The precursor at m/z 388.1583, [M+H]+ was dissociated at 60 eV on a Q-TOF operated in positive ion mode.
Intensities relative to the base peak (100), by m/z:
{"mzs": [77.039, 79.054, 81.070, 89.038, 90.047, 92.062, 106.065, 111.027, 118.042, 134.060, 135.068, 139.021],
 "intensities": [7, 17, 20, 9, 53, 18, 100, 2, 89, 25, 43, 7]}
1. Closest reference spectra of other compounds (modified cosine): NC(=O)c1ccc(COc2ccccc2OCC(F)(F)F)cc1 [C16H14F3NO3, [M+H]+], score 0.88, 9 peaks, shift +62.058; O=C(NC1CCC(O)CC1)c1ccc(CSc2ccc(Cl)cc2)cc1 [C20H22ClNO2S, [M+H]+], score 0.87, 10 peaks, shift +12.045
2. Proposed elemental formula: C21H25NO4S
3. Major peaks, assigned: 135.068 C8H9NO+; 134.060 C8H8NO+; 118.042 C8H6O+; 106.065 C7H8N+; 92.062 C7H8+; 90.047 C7H6+; 81.070 C6H9+; 79.054 C6H7+
4. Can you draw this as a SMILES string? Cc1ccc(S(=O)(=O)Cc2ccc(C(=O)NC3CCC(O)CC3)cc2)cc1
